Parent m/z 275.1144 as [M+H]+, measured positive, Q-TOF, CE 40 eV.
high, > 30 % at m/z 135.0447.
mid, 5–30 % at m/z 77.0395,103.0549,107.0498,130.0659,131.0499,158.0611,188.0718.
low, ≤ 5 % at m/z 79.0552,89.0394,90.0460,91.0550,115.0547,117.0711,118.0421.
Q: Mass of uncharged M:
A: 274.1066
Q: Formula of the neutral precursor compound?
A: C13H14N4O3
Q: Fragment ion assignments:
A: 188.0718 C11H10NO2+; 158.0611 C10H8NO+; 135.0447 C8H7O2+; 131.0499 C9H7O+; 130.0659 C9H8N+; 107.0498 C7H7O+; 103.0549 C8H7+; 77.0395 C6H5+
Q: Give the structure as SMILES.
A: O=C(CCn1ccnn1)NCc1cccc(C(=O)O)c1
